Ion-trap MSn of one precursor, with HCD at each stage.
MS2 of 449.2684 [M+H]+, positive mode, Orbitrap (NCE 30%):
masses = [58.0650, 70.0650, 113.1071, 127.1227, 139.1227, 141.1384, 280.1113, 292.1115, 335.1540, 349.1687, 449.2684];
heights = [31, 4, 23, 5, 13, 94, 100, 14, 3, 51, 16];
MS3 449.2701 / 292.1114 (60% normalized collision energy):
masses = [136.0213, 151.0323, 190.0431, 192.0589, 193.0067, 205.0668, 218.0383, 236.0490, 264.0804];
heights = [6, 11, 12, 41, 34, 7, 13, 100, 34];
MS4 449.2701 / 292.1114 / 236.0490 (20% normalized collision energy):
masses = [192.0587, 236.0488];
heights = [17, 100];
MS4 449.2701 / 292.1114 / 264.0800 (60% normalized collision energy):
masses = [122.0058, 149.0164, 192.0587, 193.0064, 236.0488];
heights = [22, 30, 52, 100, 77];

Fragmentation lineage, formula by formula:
C22H37N6O2S+, minus C8H19N3 gives C14H18N3O2S+, minus C4H8 gives C10H10N3O2S+
C22H37N6O2S+, minus C8H19N3 gives C14H18N3O2S+, minus C2H4 gives C12H14N3O2S+
Q: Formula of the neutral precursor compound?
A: C22H36N6O2S
Q: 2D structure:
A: CCOC(=O)c1sc2nc(CN(C)C)nc(N(C)CCCN3CCN(C)CC3)c2c1C
